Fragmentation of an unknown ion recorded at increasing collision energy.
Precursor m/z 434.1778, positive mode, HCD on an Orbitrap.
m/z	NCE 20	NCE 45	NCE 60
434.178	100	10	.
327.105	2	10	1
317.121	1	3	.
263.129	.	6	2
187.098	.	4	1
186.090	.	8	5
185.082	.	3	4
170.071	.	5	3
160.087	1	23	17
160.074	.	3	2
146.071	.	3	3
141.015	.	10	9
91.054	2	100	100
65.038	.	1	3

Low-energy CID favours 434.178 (C24H22F2N5O+), whereas high-energy CID favours 91.054 (C7H7+).
ADDUCT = [M+H]+
FRAGMENTS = 160.087 C9H10N3+, 141.015 C7H3F2O+, 91.054 C7H7+
FORMULA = C24H21F2N5O
SMILES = O=C(c1cc(F)ccc1F)N1CCC2(C1)Nc1cccnc1N=C2NCc1ccccc1
